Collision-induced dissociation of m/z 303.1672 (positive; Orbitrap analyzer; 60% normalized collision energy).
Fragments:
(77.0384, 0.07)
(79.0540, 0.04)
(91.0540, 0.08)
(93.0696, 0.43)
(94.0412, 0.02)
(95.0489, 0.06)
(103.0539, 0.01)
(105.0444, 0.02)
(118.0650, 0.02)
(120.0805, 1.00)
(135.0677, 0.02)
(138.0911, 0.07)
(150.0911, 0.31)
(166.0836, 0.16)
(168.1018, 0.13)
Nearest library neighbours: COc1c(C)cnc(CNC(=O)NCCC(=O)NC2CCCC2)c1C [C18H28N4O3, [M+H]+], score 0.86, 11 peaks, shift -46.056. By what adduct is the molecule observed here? [M+H]+. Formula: C15H21F3N2O. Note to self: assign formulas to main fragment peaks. 166.0836 C7H11F3N+, 150.0911 C9H12NO+, 138.0911 C8H12NO+, 120.0805 C8H10N+, 91.0540 C7H7+, 79.0540 C6H7+, 77.0384 C6H5+. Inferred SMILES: COc1c(C)cnc(CN2CCC(C(F)(F)F)CC2)c1C. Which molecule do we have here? 4-methoxy-3,5-dimethyl-2-{[4-(trifluoromethyl)piperidin-1-yl]methyl}pyridine.
